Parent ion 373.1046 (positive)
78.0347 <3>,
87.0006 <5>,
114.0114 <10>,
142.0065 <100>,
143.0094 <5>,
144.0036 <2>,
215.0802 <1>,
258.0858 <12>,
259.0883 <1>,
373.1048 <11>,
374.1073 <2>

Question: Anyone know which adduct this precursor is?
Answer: [M+H]+
Question: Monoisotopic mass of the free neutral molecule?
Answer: 372.0965
Question: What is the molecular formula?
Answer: C16H16ClF3N4O
Question: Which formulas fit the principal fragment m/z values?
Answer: 142.0065 C6H5ClNO+
Question: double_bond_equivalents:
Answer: 9
Question: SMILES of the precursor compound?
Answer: Cn1cc(Cl)cc1C(=O)N1CCN(c2ccc(C(F)(F)F)cn2)CC1
Question: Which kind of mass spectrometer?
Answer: Bruker timsTOF Pro 2
Question: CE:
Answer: 20/40/60 eV combined
Question: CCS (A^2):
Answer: 182.9
